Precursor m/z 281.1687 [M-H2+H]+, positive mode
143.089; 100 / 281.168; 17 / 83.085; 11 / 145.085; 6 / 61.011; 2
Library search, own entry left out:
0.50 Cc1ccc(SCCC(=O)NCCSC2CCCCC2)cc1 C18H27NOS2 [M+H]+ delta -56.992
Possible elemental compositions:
C15H26N2OS (+1.7 ppm), C7H23ClN10 (-8.8 ppm), C15H23FN2O2 (+9.6 ppm); 14 CHNOPSFCl formulas within 10 ppm
Q: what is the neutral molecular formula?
C15H26N2OS
Label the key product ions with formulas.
143.089 C8H15S+; 83.085 C6H11+
Enter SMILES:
O=C1CC2(CCN(CCSC3CCCCC3)C2)CN1
Which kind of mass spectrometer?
Bruker timsTOF Pro 2
Which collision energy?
20 eV
CCS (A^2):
172.5
